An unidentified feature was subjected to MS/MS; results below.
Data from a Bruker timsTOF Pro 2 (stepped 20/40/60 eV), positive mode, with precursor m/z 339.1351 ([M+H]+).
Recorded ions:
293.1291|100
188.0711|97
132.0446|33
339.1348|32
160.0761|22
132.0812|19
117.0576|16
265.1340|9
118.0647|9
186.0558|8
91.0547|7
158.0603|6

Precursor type [M+H]+; M(neutral) = 339.1351 - 1.0073 = 338.1278 Da.
Considering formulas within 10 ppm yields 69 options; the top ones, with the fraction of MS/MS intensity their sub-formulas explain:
C16H19FN2O5 +0.1 ppm, 97%
C12H18N8O2S +1.4 ppm, 95%
C19H18N2O4 +3.4 ppm, 97%
C9H16F2N8O4 +4.6 ppm, 90%
C9H17ClF2N10 -4.7 ppm, 95%
Parsimony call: C19H18N2O4 (+3.4 ppm, RDBE 12) beats C16H19FN2O5, which covers the fragments equally but needs more heteroatom kinds.
Identify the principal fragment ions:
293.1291 C18H17N2O2+, loss of formic acid (or H2O + CO) (CH2O2)
188.0711 C11H10NO2+, loss of C8H9NO2
160.0761 C10H10NO+, loss of C9H9NO3
132.0812 C9H10N+, loss of C10H9NO4
132.0446 C8H6NO+, loss of C11H13NO3
Suggested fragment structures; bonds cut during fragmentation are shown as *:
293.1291 *Cc1cccc(NC(=O)c2ccc3c(c2)CCC(=O)N3C)c1
188.0711 *C(=O)c1ccc2c(c1)CCC(=O)N2C
160.0761 *c1ccc2c(c1)CCC(=O)N2C
Conclusion: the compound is CN1C(=O)CCc2cc(C(=O)Nc3cccc(CC(=O)O)c3)ccc21, formula C19H18N2O4.
